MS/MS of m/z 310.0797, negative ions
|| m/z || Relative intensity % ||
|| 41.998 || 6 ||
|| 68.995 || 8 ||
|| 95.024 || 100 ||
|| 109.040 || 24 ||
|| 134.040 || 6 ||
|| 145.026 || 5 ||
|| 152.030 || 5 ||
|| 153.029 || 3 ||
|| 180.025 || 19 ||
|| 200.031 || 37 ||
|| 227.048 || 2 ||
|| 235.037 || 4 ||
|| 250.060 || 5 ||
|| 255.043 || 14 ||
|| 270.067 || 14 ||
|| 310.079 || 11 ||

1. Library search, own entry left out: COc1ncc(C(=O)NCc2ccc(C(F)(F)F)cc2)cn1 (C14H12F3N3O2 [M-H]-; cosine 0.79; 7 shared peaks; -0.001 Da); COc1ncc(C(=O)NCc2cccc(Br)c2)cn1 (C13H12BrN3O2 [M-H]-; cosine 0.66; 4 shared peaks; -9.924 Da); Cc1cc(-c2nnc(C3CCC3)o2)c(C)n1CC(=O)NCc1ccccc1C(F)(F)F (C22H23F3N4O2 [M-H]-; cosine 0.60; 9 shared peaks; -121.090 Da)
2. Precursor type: [M-H]-
3. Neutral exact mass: 311.0882
4. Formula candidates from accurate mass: C7H9F4N9O (+1.1 ppm), C9H15F2N5O3S (+2.0 ppm), C12H9N9O2 (-3.0 ppm), C20H10FN3 (+3.5 ppm), C14H12F3N3O2 (-3.8 ppm); 26 CHNOPSFCl formulas within 5 ppm
5. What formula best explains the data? C14H12F3N3O2
6. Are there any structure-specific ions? 41.998 = cyanate
7. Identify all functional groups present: amide, methoxy, benzene ring, pyrimidine, trifluoromethyl
8. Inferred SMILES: COc1ncc(C(=O)NCc2ccccc2C(F)(F)F)cn1
9. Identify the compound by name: 2-METHOXY-N-{[2-(TRIFLUOROMETHYL)PHENYL]METHYL}PYRIMIDINE-5-CARBOXAMIDE
10. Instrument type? Orbitrap ID-X
11. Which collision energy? NCE 30
